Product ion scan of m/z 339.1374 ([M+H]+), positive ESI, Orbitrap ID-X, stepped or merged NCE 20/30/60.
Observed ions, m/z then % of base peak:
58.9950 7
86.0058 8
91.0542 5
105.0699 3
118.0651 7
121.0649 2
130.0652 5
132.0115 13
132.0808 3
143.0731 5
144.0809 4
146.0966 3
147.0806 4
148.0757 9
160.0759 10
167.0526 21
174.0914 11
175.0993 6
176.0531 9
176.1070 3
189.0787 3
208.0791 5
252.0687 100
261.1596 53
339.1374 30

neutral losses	C4H9NO (morpholine) to 252.0687
formula	C16H22N2O4S
groups	carboxylic acid, methoxy, secondary amine, tertiary amine, thioether, benzene ring, morpholine
smiles	COc1ccc(C2NC(C(=O)O)CS2)cc1CN1CCOCC1
